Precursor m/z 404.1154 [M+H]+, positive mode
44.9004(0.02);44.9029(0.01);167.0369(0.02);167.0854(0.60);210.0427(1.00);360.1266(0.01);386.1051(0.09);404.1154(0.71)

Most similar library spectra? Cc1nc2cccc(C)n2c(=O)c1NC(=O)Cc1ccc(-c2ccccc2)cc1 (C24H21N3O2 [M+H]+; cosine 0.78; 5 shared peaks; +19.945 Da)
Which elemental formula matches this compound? C23H18ClN3O2
Precursor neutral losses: H2O (water) to 386.1051
What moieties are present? amide, benzene ring, pyridine, pyrimidine, aryl chloride
What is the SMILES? Cc1nc2ccc(Cl)cn2c(=O)c1NC(=O)C(c1ccccc1)c1ccccc1
Instrument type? Orbitrap ID-X
Collision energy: NCE 20
